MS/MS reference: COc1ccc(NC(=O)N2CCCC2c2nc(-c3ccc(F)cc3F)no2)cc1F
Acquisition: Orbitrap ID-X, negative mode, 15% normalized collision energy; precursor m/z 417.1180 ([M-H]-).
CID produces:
mzs: [41.9980,111.0557,138.0153,235.0879,250.0789,417.1180]
intensities: [9,100,6,5,4,10]
ann: ["CNO-",null,null,null,null,"C20H16F3N4O3-"]
